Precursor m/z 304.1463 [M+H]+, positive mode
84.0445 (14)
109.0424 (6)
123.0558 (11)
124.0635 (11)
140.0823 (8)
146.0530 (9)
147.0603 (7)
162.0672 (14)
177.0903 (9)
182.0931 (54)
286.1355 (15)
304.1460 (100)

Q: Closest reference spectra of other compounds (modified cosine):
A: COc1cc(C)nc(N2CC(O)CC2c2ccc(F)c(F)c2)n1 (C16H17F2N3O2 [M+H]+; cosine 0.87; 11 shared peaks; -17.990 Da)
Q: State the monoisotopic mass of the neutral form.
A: 303.1383
Q: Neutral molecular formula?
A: C16H18FN3O2
Q: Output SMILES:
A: COc1cc(C)nc(N2CC(O)CC2c2ccc(F)cc2)n1
Q: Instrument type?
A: Bruker timsTOF Pro 2
Q: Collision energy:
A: 20/40/60 eV combined
Q: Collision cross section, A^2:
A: 164.8
